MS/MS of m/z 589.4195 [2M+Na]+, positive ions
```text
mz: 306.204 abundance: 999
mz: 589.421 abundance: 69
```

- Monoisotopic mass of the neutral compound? 283.2147
- Which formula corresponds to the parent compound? C16H29NO3
- What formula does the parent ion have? C32H58N2NaO6+
- IHD? 3
- Which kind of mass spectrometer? Bruker timsTOF Pro 2
- Energy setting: 20 eV
- CCS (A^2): 240.9
